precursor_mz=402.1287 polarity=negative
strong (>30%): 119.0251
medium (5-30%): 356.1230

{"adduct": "[M+HCOO]-", "formula": "C16H18F3N3O3", "rdbe": "8", "name": "N-{4-[(5-cyanopyridin-2-yl)oxy]cyclohexyl}-2-(2,2,2-trifluoroethoxy)acetamide", "smiles": "N#Cc1ccc(OC2CCC(NC(=O)COCC(F)(F)F)CC2)nc1", "instrument": "Bruker timsTOF Pro 2", "collision_energy": "20 eV", "ccs": "207.6"}
